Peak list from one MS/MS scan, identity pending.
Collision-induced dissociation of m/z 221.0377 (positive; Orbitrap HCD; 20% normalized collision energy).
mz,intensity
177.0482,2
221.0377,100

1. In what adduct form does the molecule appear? [M+H]+
2. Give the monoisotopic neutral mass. 220.0306
3. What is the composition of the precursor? C10H9N2O2S+
4. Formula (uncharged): C10H8N2O2S
5. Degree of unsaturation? 8
6. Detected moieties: carboxylic acid; pyridine; thiazole
7. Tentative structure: Cc1nc(-c2ccccn2)sc1C(=O)O
